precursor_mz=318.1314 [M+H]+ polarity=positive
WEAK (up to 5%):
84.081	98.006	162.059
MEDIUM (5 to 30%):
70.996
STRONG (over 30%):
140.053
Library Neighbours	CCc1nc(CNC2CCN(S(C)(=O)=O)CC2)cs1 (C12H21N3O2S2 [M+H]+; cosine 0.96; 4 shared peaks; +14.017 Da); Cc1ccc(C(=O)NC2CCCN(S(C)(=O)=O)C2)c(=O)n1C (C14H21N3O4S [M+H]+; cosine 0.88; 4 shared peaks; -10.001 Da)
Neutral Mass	317.1232
Formula	C13H23N3O2S2
Fragments	140.053 C7H10NS+
Diagnostic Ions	84.081 = tetrahydropyridinium (piperidine type)
Smiles	CC(C)c1nc(CNC2CCN(S(C)(=O)=O)CC2)cs1
Instrument	Bruker timsTOF Pro 2
Collision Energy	40 eV
Ccs	169.6
